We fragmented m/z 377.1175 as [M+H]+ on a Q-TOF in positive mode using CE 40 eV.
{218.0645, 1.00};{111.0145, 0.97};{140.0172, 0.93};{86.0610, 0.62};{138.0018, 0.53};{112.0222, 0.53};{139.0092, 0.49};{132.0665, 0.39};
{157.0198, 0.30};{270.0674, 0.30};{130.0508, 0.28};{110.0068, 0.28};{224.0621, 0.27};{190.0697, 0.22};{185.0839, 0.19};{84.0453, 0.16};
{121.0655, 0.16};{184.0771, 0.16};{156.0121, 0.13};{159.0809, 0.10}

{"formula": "C18H20N2O5S", "fragments": "218.0645 C12H12NOS+, 140.0172 C6H6NOS+, 111.0145 C5H5NS+", "smiles": "Cc1ccc(OCc2nc(CC(=O)N3CCOCC3C(=O)O)cs2)cc1", "name": "4-(2-{2-[(4-methylphenoxy)methyl]-1,3-thiazol-4-yl}acetyl)morpholine-3-carboxylic acid"}
